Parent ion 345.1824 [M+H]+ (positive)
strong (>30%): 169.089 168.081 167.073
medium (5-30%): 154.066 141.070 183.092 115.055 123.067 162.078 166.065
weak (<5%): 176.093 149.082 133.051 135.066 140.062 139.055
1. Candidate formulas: C20H20N6 (+0.5 ppm), C12H21F5N6 (+1.0 ppm), C20H25FN2S (+8.4 ppm), C19H27F3S (-10.0 ppm); 52 CHNOPSFCl formulas within 10 ppm
2. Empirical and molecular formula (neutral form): C20H20N6
3. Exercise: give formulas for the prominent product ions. 183.092 C12H11N2+, 169.089 C12H11N+, 168.081 C12H10N+, 167.073 C12H9N+, 166.065 C12H8N+, 162.078 C7H8N5+, 154.066 C11H8N+, 115.055 C9H7+
4. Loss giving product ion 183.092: C8H10N4
5. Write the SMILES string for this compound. c1cc(-c2cccc(CN(CC)c3ncnc4c3ncn4C)c2)ccn1
6. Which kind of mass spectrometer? Bruker timsTOF Pro 2
7. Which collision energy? 60 eV
8. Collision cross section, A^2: 190.7
